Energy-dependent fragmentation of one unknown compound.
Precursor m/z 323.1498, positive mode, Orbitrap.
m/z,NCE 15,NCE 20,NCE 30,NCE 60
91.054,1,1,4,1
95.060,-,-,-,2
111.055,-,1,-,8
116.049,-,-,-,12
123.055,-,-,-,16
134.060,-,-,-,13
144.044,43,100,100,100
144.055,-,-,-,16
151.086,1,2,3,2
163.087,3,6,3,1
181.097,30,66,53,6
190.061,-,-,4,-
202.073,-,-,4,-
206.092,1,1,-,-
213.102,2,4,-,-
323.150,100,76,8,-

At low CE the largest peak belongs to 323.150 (C18H19N4O2+); by high CE, 144.044 (C9H6NO+) is largest.
1. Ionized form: [M+H]+
2. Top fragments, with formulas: 144.055 C8H6N3+, 144.044 C9H6NO+, 134.060 C8H8NO+, 123.055 C6H7N2O+, 116.049 C8H6N+
3. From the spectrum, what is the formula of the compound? C18H18N4O2
4. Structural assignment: Cc1ccc(=O)n(CC2CN(C(=O)c3ccc4cc[nH]c4c3)C2)n1
